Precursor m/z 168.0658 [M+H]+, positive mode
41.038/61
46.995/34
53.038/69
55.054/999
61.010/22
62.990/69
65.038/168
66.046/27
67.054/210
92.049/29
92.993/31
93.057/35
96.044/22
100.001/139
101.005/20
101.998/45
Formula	C8H9NO3
Fragments	93.057 C6H7N+; 55.054 C4H7+; 53.038 C4H5+; 41.038 C3H5+
Name	2-(cyclopropylmethyl)-1,3-oxazole-4-carboxylic acid
Smiles	O=C(O)c1coc(CC2CC2)n1
Instrument	Orbitrap ID-X
Collision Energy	NCE 60
